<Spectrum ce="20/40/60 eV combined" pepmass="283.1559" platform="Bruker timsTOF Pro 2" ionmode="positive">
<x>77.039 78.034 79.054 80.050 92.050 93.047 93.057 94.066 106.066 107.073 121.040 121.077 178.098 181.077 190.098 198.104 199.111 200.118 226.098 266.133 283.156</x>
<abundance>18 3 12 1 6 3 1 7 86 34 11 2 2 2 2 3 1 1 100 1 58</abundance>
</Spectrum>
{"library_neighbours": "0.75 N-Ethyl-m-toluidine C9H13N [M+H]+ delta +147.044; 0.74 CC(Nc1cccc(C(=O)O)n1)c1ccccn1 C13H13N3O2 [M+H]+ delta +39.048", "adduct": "[M+H]+", "candidate_formulas": "C13H27FOS2 (-0.4 ppm), C16H18N4O (+2.0 ppm), C12H24ClFN2O2 (-8.5 ppm); 19 CHNOPSFCl formulas within 10 ppm", "formula": "C16H18N4O", "fragments": "226.098 C13H12N3O+, 121.040 C6H5N2O+, 107.073 C7H9N+, 106.066 C7H8N+, 77.039 C6H5+", "smiles": "c1nc(C)ccc1CNc1ccc(C(=O)NCC=C)cn1", "name": "6-{[(6-methylpyridin-3-yl)methyl]amino}-N-(prop-2-en-1-yl)pyridine-3-carboxamide"}
